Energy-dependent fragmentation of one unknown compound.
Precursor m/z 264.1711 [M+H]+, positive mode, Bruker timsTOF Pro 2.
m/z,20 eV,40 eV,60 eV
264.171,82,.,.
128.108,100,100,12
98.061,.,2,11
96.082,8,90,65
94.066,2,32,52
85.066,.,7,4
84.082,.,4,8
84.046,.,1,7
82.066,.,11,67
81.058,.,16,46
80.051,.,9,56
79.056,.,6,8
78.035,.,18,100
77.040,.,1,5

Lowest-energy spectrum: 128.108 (C7H14NO+) on top. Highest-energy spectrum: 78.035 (C5H4N+) on top.
Q: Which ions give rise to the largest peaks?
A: 128.108 C7H14NO+, 98.061 C5H8NO+, 96.082 C6H10N+, 94.066 C6H8N+, 82.066 C5H8N+, 81.058 C5H7N+, 80.051 C5H6N+, 78.035 C5H4N+
Q: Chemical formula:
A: C14H21N3O2
Q: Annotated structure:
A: C(C1CC(OC)CN1C)N(C)C(=O)c1ccccn1
